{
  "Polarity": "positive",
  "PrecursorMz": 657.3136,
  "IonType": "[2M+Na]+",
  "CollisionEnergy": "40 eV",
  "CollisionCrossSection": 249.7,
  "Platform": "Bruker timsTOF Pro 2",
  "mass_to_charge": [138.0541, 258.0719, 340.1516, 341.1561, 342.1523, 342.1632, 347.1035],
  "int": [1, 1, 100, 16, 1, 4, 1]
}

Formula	C18H23NO4
Smiles	O=C(O)C1CCN(C(=O)c2ccccc2OC2CCCCC2)C1
Name	1-[2-(cyclohexyloxy)benzoyl]pyrrolidine-3-carboxylic acid
